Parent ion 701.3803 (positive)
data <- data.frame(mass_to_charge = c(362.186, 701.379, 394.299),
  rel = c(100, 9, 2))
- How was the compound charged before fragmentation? [2M+Na]+
- Candidate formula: C20H25N3O2
- MS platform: Bruker timsTOF Pro 2
- CE: 20 eV
- Collision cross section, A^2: 268.5
